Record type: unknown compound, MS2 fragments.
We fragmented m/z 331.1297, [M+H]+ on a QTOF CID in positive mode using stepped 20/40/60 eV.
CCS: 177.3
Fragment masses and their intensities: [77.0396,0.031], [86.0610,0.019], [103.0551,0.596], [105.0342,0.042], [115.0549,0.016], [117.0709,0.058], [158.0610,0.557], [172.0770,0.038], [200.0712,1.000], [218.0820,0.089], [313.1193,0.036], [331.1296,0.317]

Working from [M+H]+: M = 331.1297 - 1.0073 = 330.1224 Da.
Q: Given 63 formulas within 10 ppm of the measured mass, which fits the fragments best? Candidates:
C10H18N8O3S +0.5 ppm, 100%
C17H18N2O5 +2.6 ppm, 100%
C15H15FN6O2 -4.9 ppm, 99%
C11H19N6O4P +5.7 ppm, 100%
C16H19N4O2P -6.5 ppm, 99%
Coverage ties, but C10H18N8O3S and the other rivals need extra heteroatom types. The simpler C17H18N2O5 is right (+2.6 ppm; RDBE 10).
Formulas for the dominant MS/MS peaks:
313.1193 C17H17N2O4+, loss of water (H2O)
200.0712 C12H10NO2+, loss of C5H9NO3
172.0770 C11H10NO+, loss of C6H9NO4
158.0610 C10H8NO+, loss of C7H11NO4
77.0396 C6H5+, loss of C11H14N2O5; phenyl
Here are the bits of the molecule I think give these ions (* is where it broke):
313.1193 *C(=O)C1COCCN1C(=O)CCc1ncc(-c2ccccc2)o1
200.0712 *C(=O)CCc1ncc(-c2ccccc2)o1
172.0770 *CCc1ncc(-c2ccccc2)o1
158.0610 *Cc1ncc(-c2ccccc2)o1
Structure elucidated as O=C(O)C1COCCN1C(=O)CCc1ncc(-c2ccccc2)o1; its formula is C17H18N2O5.
